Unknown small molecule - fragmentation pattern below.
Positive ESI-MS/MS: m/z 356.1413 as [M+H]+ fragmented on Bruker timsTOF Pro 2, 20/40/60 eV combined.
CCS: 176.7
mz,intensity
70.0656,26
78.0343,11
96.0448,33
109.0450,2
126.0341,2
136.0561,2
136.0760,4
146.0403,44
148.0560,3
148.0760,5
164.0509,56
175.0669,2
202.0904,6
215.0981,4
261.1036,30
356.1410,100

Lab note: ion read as [M+H]+, so M = 356.1413 - 1.0073 = 355.1340 Da.
Even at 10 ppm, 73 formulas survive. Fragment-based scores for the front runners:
C16H19F2N3O4 -1.0 ppm, 100%
C19H18FN3O3 +2.3 ppm, 100%
C19H21N3O2S -4.0 ppm, 100%
C17H15F2N7 -4.7 ppm, 100%
Fragment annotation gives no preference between C19H18FN3O3 and C17H15F2N7; C19H18FN3O3 is the formula (+2.3 ppm, RDBE 12).
How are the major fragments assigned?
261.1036 C14H14FN2O2+, loss of C5H5NO
164.0509 C9H7FNO+, loss of C10H12N2O2
146.0403 C9H5FN+, loss of C10H14N2O3
96.0448 C5H6NO+, loss of C14H13FN2O2
70.0656 C4H8N+, loss of C15H11FN2O3; pyrrolinium (proline/pyrrolidine immonium)
Fragment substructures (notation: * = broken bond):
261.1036 *C1CCN(C(=O)C2CC(=O)Nc3cc(F)ccc32)C1
164.0509 *C1CC(=O)Nc2cc(F)ccc21
96.0448 *Oc1ccccn1
70.0656 *C1CCN(*)C1
Taken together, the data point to 7-fluoro-4-[3-(pyridin-2-yloxy)pyrrolidine-1-carbonyl]-1,2,3,4-tetrahydroquinolin-2-one (C19H18FN3O3; O=C1CC(C(=O)N2CCC(Oc3ccccn3)C2)c2ccc(F)cc2N1).
Heads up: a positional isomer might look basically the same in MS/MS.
